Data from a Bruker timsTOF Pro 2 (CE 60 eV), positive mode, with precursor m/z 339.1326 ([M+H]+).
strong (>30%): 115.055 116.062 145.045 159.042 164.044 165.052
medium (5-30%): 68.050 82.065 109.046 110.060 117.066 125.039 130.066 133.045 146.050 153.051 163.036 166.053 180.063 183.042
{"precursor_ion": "C17H18F3N2O2+", "fragments": "165.052 C10H7F2+; 116.062 C9H8+; 115.055 C9H7+", "formula": "C17H17F3N2O2", "smiles": "Cc1noc(C)c1CC(=O)NC1CC1c1ccc(C(F)(F)F)cc1"}
